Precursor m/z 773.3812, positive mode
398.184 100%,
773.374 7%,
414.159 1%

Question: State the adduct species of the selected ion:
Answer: [2M+Na]+
Question: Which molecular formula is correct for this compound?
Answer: C23H25N3O2
Question: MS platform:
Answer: Bruker timsTOF Pro 2
Question: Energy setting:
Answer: stepped 20/40/60 eV
